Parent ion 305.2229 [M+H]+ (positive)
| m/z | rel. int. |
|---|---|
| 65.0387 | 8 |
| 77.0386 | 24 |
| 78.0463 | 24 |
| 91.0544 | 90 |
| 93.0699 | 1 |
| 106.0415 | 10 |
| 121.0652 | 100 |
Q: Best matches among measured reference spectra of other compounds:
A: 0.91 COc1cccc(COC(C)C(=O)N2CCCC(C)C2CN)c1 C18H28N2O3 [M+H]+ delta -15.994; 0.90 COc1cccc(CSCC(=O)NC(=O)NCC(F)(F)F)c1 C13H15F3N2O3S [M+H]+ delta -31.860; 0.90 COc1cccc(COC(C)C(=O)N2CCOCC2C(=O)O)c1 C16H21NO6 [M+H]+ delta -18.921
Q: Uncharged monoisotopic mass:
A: 304.2151
Q: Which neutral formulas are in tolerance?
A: C18H28N2O2 (+1.8 ppm), C15H29FN2O3 (-2.0 ppm), C17H33ClO2 (-4.2 ppm), C11H25FN8O (+6.9 ppm); 9 CHNOPSFCl formulas within 10 ppm
Q: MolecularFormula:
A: C18H28N2O2
Q: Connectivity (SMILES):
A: COc1cccc(CN(C)CC(=O)NC2CCCCC2C)c1
Q: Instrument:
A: Bruker timsTOF Pro 2
Q: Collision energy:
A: 60 eV
Q: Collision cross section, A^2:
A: 180.6
